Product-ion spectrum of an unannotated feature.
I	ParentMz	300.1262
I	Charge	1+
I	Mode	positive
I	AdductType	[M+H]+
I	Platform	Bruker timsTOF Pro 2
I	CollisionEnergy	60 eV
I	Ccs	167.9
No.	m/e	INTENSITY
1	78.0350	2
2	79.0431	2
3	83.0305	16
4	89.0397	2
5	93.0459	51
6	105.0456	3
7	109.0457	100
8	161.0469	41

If [M+H]+ is correct, the neutral compound is 300.1262 - 1.0073 = 299.1189 Da.
Candidates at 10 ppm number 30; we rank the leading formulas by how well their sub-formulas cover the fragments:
C12H15F2N5O2 -1.5 ppm, 100%
C15H14FN5O +2.3 ppm, 100%
C13H19FN3O2P -3.2 ppm, 100%
C14H19ClFN3O -3.8 ppm, 100%
C9H16F3N5O3 -5.4 ppm, 100%
Tied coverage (C15H14FN5O / C12H15F2N5O2). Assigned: C15H14FN5O | +2.3 ppm | RDBE 11
Explaining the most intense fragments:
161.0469 C7H5N4O+, loss of C8H10FN
109.0457 C7H6F+, loss of C8H9N5O; fluorobenzyl
Pieces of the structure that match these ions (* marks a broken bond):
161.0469 *C(=O)Nc1nnc2ccccn12
109.0457 *Cc1ccccc1F
This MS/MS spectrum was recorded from CN(Cc1ccccc1F)C(=O)Nc1nnc2ccccn12, which has the formula C15H14FN5O.
